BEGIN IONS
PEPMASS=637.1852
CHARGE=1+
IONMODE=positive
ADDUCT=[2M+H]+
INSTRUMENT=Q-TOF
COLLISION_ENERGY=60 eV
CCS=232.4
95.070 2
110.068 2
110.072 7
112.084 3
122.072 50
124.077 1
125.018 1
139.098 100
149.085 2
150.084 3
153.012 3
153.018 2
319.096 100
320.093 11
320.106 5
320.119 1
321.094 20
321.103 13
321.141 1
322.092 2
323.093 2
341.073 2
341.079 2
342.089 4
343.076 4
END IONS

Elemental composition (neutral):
C15H15ClN4O2
Determine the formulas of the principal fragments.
319.096 C15H16ClN4O2+; 139.098 C6H11N4+; 122.072 C6H8N3+
Deduced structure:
O=C(NCc1nnc2n1CCC2)C1Cc2cc(Cl)ccc2O1
